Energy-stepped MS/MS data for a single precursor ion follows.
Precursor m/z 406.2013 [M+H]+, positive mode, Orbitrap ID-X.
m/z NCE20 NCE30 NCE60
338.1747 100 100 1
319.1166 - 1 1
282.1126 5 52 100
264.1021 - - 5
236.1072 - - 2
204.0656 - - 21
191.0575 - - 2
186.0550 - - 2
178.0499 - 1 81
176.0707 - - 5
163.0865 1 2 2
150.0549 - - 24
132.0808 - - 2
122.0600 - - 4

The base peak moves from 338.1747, C21H24NO3+, at the lowest energy to 282.1126, C17H16NO3+, at the highest.
{"formula": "C25H27NO4", "smiles": "C(C)CCOC(=O)C1=C(C)NC2=C(C(=O)CC(c3ccccc3)C2)C1c1ccco1"}
